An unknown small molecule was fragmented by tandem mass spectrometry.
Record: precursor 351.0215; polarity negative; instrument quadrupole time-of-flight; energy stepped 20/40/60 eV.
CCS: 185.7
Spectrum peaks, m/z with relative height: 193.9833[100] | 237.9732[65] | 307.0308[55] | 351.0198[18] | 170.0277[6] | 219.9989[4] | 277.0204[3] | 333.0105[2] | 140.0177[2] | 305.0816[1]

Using [M-H]-, the arithmetic 351.0215 + 1.0073 gives 352.0288 Da for M.
Candidate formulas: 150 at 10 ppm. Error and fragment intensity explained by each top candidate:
C13H7ClF2N6O2 +0.2 ppm, 99%
C10H10F2N4O6S -0.4 ppm, 99%
C12H7F2N6O3P +0.7 ppm, 99%
C15H13ClN2O4S +0.9 ppm, 99%
C12H8N4O9 -1.0 ppm, 99%
Spectrum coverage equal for C15H13ClN2O4S and C12H8N4O9. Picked C15H13ClN2O4S, +0.9 ppm, RDBE 10.
Explained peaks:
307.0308 C14H12ClN2O2S-, loss of carbon dioxide (CO2)
193.9833 C9H5ClNS-, loss of C6H7NO4
Cleavage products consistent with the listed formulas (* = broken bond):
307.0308 *C1COCCN1C(=O)c1csc(-c2ccc(Cl)cc2)n1
193.9833 *c1csc(-c2ccc(Cl)cc2)n1
On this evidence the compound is 4-[2-(4-chlorophenyl)-1,3-thiazole-4-carbonyl]morpholine-3-carboxylic acid (C15H13ClN2O4S), SMILES O=C(O)C1COCCN1C(=O)c1csc(-c2ccc(Cl)cc2)n1.
